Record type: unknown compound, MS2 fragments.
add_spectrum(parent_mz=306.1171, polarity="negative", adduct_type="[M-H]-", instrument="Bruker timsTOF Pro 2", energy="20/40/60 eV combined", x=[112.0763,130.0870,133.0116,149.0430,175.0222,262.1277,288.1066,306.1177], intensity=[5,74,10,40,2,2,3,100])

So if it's [M-H]-, the molecule itself is 306.1171 + 1.0073 = 307.1244 Da.
Of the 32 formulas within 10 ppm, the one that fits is C16H21NO3S (+0.5 ppm, RDBE 7).
Fragment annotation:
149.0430 C9H9S-, loss of C7H11NO3
133.0116 C8H5S-, loss of C8H15NO3
130.0870 C6H12NO2-, loss of C10H8OS
112.0763 C6H10NO-, loss of C10H10O2S
Proposed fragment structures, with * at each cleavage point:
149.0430 *C1CCSc2ccccc21
133.0116 *CCSc1ccccc1*
130.0870 *NC(CC)CCC(=O)O
In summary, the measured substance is CCC(CCC(=O)O)NC(=O)C1CCSc2ccccc21, of composition C16H21NO3S.
